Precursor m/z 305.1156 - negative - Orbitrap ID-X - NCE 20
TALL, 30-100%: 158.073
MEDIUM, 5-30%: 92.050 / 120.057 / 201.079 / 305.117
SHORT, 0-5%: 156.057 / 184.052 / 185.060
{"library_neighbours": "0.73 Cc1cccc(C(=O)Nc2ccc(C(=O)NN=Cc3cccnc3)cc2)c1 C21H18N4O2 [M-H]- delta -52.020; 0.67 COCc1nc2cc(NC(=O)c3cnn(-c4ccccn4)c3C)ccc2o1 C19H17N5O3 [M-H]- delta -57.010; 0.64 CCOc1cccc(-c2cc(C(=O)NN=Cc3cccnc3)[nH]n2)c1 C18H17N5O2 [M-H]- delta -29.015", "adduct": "[M-H]-", "candidate_formulas": "C16H14N6O (-0.1 ppm), C10H21F3N2O3S (+1.2 ppm), C7H20ClFN6O4 (+3.3 ppm); 22 CHNOPSFCl formulas within 5 ppm", "formula": "C16H14N6O", "name": "5-amino-1-phenyl-N'-(3-pyridinylmethylene)-1H-pyrazole-4-carbohydrazide", "smiles": "c1(-n2ncc(C(=O)NN=Cc3cccnc3)c2N)ccccc1"}
